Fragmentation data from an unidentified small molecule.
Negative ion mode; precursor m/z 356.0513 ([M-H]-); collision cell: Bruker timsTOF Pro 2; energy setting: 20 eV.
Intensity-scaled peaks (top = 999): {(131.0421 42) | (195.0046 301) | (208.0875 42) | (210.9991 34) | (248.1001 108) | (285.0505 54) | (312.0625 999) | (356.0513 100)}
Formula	C14H13F2N3O4S
Smiles	O=C(O)c1cccc2c1N(S(=O)(=O)c1cnn(CC(F)F)c1)CC2
Name	1-{[1-(2,2-difluoroethyl)-1H-pyrazol-4-yl]sulfonyl}-2,3-dihydro-1H-indole-7-carboxylic acid
